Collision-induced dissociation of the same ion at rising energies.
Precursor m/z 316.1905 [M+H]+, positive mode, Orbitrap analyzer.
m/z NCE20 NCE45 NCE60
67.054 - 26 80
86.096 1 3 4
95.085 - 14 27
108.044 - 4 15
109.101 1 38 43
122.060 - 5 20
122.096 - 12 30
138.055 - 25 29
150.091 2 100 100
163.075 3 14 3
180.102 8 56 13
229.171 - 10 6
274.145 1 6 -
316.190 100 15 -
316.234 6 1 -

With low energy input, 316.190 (C19H26NO3+) is the prominent product ion; with high energy input, 150.091 (C9H12NO+) is.
FRAGMENTS	180.102 C10H14NO2+; 163.075 C10H11O2+; 150.091 C9H12NO+; 138.055 C7H8NO2+; 122.096 C8H12N+; 122.060 C7H8NO+; 109.101 C8H13+; 108.044 C6H6NO+
FORMULA	C19H25NO3
SMILES	CCCc1cc2c(cc1NC(=O)CC1CC3CCC1C3)OCO2
